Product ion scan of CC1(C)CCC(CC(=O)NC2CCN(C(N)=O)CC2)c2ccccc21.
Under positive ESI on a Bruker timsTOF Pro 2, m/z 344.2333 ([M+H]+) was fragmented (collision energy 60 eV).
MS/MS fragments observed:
[82.065,0.08] [84.081,0.52] [91.055,0.14] [99.056,0.15] [103.055,0.08] [115.055,0.15] [117.070,1.00] [127.087,0.64] [130.078,0.04] [131.050,0.12] [131.086,0.09] [159.117,0.17]
